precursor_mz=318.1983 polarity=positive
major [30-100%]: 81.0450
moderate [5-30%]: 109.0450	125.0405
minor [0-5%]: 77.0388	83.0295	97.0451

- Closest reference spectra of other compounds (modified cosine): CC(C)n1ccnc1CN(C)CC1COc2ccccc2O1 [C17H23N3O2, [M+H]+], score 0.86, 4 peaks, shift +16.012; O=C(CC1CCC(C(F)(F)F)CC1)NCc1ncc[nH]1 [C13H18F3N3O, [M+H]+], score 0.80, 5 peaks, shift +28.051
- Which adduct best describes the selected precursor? [M+H]+
- Monoisotopic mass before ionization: 317.1903
- Possible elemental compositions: C20H28ClN (0.0 ppm), C15H25F2N3O2 (-1.5 ppm), C18H24FN3O (+2.2 ppm), C13H24F5N3 (+6.3 ppm), C15H28FN3OS (-8.5 ppm); 16 CHNOPSFCl formulas within 10 ppm
- Formula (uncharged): C18H24FN3O
- What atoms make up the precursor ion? C18H25FN3O+
- Double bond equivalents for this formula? 8
- List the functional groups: secondary amine, benzene ring, pyrazole, aryl fluoride
- Which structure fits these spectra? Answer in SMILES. Fc1ccc2c(c1)C(NCc1cnn(C(C)(C)C)c1)CCCO2
- So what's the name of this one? N-[(1-tert-butyl-1H-pyrazol-4-yl)methyl]-7-fluoro-2,3,4,5-tetrahydro-1-benzoxepin-5-amine
- MS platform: Bruker timsTOF Pro 2
- CE: 60 eV
- Collision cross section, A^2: 181.5
